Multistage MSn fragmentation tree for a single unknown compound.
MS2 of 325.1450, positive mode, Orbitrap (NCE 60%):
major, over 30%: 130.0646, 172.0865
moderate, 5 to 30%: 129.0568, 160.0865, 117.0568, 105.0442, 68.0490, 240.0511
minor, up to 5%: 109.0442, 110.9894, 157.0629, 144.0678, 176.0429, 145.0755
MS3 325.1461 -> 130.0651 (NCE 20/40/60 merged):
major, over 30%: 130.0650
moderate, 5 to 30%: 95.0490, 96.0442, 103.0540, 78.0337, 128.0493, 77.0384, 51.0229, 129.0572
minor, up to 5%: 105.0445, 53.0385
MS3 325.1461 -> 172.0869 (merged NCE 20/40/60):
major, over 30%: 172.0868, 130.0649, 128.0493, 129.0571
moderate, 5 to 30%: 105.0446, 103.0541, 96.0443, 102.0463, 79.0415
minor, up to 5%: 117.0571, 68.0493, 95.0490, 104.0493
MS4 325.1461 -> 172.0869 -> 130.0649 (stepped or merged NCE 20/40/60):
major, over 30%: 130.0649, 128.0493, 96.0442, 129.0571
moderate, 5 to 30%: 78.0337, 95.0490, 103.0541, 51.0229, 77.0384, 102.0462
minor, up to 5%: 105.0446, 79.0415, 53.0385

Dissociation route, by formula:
C18H18FN4O+ -(C9H10FN3O)-> C9H8N+
C18H18FN4O+ -(C8H8FNO)-> C10H10N3+ -(CH2N2)-> C9H8N+
{"adduct": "[M+H]+", "formula": "C18H17FN4O", "smiles": "Cn1nc(-c2ccccn2)cc1CNC(=O)Cc1ccc(F)cc1"}
